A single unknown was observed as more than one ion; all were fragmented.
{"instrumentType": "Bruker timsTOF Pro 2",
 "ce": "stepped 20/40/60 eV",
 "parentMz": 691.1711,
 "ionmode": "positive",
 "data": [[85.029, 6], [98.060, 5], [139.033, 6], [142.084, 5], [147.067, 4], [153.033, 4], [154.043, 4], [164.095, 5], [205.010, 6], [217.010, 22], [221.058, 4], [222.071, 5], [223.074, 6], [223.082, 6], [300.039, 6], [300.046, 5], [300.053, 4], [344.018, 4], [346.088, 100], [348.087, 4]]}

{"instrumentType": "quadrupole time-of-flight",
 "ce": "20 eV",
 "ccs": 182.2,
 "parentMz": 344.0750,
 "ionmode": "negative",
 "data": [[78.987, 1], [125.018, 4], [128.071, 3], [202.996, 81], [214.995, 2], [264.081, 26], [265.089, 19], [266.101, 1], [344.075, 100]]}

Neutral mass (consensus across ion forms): 345.0819 from 691.1711 as [2M+H]+, 345.0823 from 344.0750 as [M-H]-
Anyone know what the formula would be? C13H19N3O4S2. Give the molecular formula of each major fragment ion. from the [M-H]- precursor, 265.089 C12H15N3O2S-, 264.081 C12H14N3O2S-, 202.996 C6H7N2O2S2-, 125.018 C5H5N2S-. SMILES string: CCOC1CC1C(=O)N1CCc2nc(NS(C)(=O)=O)sc2C1.
